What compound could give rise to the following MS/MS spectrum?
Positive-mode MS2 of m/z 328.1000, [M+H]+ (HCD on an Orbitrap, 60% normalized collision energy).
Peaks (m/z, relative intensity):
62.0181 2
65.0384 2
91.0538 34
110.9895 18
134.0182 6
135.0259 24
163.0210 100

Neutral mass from [M+H]+: 328.1000 - 1.0073 = 327.0927 Da.
Accurate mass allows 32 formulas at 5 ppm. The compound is C18H17NO3S (-0.6 ppm, 11 rings plus double bonds).
Candidate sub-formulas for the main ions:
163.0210 C9H7OS+, loss of C9H11NO2
135.0259 C8H7S+, loss of C10H11NO3
134.0182 C8H6S+, loss of C10H12NO3
91.0538 C7H7+, loss of C11H11NO3S
Note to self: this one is Cc1ccccc1OCC(=O)NCc1ccc(-c2cccs2)o1, C18H17NO3S.
